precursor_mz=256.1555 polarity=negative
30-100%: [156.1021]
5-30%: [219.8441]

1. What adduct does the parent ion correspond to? [M-H]-
2. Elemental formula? C13H23NO4
3. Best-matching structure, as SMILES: CC(C(=O)O)C1CCN(C(=O)OC(C)(C)C)CC1
4. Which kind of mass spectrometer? Orbitrap ID-X
5. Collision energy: NCE 60
